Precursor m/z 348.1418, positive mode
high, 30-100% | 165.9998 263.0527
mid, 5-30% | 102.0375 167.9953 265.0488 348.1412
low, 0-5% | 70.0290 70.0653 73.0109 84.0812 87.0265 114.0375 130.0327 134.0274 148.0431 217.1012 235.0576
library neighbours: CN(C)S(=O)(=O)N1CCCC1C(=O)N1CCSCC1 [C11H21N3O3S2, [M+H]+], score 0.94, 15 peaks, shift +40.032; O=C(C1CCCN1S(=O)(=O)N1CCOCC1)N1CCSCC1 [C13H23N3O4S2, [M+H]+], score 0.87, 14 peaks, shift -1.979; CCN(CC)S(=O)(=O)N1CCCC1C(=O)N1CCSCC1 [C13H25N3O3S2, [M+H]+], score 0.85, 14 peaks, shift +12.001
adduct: [M+H]+
candidate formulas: C11H26NO9P (0.0 ppm), C14H25N3O3S2 (+2.3 ppm), C11H23F2N3O5S (+5.4 ppm); 66 CHNOPSFCl formulas within 10 ppm
formula: C14H25N3O3S2
neutral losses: C5H11N (piperidine) to 263.0527
diagnostic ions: 84.0812 = tetrahydropyridinium (piperidine type)
name: 4-[1-(piperidine-1-sulfonyl)pyrrolidine-2-carbonyl]thiomorpholine
smiles: O=C(C1CCCN1S(=O)(=O)N1CCCCC1)N1CCSCC1
instrument: Bruker timsTOF Pro 2
collision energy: stepped 20/40/60 eV
ccs: 174.3
